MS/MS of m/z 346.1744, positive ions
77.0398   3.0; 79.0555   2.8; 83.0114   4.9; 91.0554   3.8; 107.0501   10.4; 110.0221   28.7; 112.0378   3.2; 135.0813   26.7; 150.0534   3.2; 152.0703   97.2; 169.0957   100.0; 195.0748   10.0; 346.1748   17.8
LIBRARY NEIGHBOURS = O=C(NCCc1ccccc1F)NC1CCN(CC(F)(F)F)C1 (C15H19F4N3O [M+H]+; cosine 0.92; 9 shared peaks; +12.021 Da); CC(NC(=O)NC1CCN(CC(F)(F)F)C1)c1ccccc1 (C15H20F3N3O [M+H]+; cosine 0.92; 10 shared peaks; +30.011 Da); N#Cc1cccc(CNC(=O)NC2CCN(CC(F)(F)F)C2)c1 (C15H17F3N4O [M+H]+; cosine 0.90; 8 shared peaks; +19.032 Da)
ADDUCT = [M+H]+
CANDIDATE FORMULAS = C11H20FN9O3 (-0.6 ppm), C16H22F3N3O2 (+2.1 ppm), C13H23N5O6 (+6.6 ppm); 48 CHNOPSFCl formulas within 10 ppm
FORMULA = C16H22F3N3O2
FRAGMENTS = 169.0957 C6H12F3N2+; 152.0703 C8H10NO2+; 110.0221 C3H3F3N+
SMILES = CCOc1cccc(CNC(=O)NC2CCN(CC(F)(F)F)C2)c1
INSTRUMENT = Bruker timsTOF Pro 2
COLLISION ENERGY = 20/40/60 eV combined
CCS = 180.7
